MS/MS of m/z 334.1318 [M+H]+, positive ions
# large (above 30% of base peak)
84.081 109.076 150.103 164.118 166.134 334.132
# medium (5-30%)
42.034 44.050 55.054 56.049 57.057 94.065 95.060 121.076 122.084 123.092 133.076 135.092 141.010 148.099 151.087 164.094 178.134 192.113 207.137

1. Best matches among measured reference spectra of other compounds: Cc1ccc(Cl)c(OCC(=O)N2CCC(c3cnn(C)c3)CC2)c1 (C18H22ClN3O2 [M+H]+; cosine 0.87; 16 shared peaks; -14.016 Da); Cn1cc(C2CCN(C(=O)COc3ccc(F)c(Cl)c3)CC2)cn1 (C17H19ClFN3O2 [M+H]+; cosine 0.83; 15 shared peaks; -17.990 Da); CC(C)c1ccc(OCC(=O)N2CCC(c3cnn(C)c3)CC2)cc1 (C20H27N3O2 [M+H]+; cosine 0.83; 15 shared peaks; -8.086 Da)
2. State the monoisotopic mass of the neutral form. 333.1244
3. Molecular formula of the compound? C17H20ClN3O2
4. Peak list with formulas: 166.134 C9H16N3+, 164.118 C9H14N3+, 109.076 C6H9N2+
5. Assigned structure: Cn1cc(C2CCN(C(=O)COc3ccccc3Cl)CC2)cn1
6. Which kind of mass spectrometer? Orbitrap ID-X, MSn scans merged into one pseudo-MS2
7. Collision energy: merged NCE 20/30/40/60
